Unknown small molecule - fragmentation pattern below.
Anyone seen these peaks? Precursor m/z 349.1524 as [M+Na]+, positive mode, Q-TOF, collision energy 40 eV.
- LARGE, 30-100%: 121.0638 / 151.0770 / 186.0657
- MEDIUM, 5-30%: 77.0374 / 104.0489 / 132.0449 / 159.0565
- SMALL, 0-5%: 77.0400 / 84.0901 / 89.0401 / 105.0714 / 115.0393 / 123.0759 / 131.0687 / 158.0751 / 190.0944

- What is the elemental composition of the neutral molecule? C19H22N2O3
- Inferred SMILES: COc1ccc(CN(C(=O)c2cccc(C)n2)C2CC2)c(OC)c1
